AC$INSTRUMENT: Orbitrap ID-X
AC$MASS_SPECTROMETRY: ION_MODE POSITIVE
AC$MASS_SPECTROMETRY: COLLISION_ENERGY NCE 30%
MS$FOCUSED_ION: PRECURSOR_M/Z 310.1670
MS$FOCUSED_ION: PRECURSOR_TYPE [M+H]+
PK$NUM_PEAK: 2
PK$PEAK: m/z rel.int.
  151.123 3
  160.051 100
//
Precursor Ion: C17H20N5O+
Formula: C17H19N5O
Rdbe: 11
Groups: amide; pyridine; pyrazole
Smiles: Cc1[nH]nc2ncc(C(=O)N(Cc3ccccn3)C(C)C)cc12
